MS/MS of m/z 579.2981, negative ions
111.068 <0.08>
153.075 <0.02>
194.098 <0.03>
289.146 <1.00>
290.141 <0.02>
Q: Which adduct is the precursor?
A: [2M-H]-
Q: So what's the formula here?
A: C15H19FN4O
Q: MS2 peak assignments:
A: 289.146 C15H18FN4O-
Q: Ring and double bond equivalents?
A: 8
Q: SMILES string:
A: Cc1nc(CNC(=O)CC(C)Cc2cccc(F)c2)n[nH]1
Q: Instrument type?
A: Bruker timsTOF Pro 2
Q: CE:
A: 40 eV
Q: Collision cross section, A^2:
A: 233.1
